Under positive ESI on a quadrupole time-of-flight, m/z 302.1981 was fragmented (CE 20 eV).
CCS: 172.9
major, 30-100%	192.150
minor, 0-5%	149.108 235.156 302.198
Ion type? [M+H]+
Give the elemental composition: C16H23N5O
Looking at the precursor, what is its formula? C16H24N5O+
Which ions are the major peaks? 192.150 C11H18N3+
What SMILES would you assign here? CC(c1nc(C2CC2)no1)N1Cc2cn[nH]c2CC(C)(C)C1
